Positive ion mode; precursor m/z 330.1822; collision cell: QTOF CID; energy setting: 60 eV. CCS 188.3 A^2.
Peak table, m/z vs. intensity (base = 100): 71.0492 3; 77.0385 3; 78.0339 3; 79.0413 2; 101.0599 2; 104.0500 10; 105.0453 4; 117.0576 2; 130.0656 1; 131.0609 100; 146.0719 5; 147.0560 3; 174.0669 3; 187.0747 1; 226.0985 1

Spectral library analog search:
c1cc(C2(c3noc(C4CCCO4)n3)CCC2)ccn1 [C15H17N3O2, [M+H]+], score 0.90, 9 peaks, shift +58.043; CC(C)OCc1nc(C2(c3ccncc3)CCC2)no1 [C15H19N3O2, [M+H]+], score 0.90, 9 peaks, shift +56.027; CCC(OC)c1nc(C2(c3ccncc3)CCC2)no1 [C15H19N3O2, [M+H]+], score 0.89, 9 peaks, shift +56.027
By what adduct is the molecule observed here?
[M+H]+
Which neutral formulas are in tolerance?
C9H25FN7O3P (+2.6 ppm), C18H23N3O3 (+3.0 ppm), C14H29ClFNO4 (-6.0 ppm); 34 CHNOPSFCl formulas within 10 ppm
Assigned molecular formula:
C18H23N3O3
Identify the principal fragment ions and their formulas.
147.0560 C8H7N2O+; 146.0719 C8H8N3+; 131.0609 C8H7N2+; 105.0453 C6H5N2+; 104.0500 C7H6N+
Report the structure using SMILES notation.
CCOC1(c2nc(C3(c4ccncc4)CCC3)no2)CCOCC1
